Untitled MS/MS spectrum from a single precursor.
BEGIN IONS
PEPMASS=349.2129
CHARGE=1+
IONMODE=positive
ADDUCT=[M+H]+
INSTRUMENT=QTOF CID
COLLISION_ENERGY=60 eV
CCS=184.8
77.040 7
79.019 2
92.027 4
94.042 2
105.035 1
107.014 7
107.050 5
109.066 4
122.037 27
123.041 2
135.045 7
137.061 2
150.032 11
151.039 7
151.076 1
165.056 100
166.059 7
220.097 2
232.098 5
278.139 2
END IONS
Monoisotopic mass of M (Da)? 348.2049
Deduce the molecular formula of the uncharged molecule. C19H28N2O4
Q: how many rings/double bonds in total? 7
List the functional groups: amide; methoxy; tertiary amine; benzene ring; pyrrolidine
Annotation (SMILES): COc1ccc(C(=O)N2CC(OC)CC2CN2CCCC2)c(OC)c1
